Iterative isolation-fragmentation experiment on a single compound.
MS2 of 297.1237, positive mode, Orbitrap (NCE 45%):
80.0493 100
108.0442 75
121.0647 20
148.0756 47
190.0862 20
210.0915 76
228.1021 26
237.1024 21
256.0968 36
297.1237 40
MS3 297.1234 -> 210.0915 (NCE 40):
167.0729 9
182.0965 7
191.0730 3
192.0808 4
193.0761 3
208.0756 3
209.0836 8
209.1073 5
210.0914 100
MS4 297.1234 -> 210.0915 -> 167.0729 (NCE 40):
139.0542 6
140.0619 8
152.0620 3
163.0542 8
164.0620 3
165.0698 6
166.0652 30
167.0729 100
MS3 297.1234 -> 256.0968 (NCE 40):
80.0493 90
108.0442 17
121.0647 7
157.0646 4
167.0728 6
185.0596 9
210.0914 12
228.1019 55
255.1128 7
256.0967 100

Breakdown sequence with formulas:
C17H17N2O3+ -(C2H3N)-> C15H14NO3+
ADDUCT: [M+H]+
FORMULA: C17H16N2O3
CLASS: 1-hydroxy-4-unsubstituted benzenoids
SMILES: Cc1noc(C)c1-c1cc(O)cc(C(O)c2cccnc2)c1
NAME: OXFBD04
